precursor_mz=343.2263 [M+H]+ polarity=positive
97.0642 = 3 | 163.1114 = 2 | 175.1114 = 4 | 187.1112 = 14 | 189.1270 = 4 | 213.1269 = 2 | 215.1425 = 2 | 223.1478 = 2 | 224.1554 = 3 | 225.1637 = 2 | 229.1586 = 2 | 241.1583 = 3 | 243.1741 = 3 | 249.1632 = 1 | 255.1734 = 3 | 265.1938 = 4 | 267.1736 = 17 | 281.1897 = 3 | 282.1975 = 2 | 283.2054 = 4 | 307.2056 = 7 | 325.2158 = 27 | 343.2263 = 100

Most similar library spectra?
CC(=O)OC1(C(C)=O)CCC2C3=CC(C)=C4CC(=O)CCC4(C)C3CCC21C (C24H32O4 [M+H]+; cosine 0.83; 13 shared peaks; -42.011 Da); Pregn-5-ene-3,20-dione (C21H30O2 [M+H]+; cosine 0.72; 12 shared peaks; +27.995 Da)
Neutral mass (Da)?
342.2195
Chemical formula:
C22H30O3
Identify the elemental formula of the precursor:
C22H31O3+
Key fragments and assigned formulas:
325.2158 C22H29O2+, 307.2056 C22H27O+, 283.2054 C20H27O+, 267.1736 C19H23O+, 265.1938 C20H25+, 189.1270 C13H17O+, 187.1112 C13H15O+, 175.1114 C12H15O+
Classification:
Lipids and lipid-like molecules > Steroids and steroid derivatives > Pregnane steroids
What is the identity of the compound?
megestrol
What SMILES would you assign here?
CC(=O)C1(O)CCC2C3C=C(C)C4=CC(=O)CCC4(C)C3CCC21C
Which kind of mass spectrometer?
Orbitrap ID-X
Collision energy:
NCE 20%
